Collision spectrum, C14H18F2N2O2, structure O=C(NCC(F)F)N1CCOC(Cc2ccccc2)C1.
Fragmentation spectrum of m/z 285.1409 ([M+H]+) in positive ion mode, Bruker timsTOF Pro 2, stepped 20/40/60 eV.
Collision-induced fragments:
strong, > 30 %: [91.0548 / 178.1232 / 285.1413 [C14H19F2N2O2+]]
medium, 5–30 %: [115.0548 [C9H7+] / 117.0707]
weak, ≤ 5 %: [74.0605 [C3H8NO+] / 204.1029 [C12H14NO2+]]
Collision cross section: 159.4
